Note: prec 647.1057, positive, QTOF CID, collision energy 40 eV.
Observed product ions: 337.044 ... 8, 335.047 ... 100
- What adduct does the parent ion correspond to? [2M+Na]+
- Mass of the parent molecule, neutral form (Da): 312.0580
- Elemental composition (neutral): C13H13FN2O4S
- In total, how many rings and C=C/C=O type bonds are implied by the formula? 8
